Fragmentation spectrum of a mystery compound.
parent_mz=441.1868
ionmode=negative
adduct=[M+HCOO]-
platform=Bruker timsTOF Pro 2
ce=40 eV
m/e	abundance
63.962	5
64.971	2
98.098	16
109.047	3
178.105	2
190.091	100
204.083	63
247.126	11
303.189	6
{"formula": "C20H29FN2O3S", "groups": "urea; benzene ring; aryl fluoride", "smiles": "CCC1(CC)CN(C(=O)NC(c2ccc(F)c(C)c2)C2CC2)CCS1(=O)=O", "name": "N-[cyclopropyl(4-fluoro-3-methylphenyl)methyl]-2,2-diethyl-1,1-dioxo-1lambda6-thiomorpholine-4-carboxamide"}
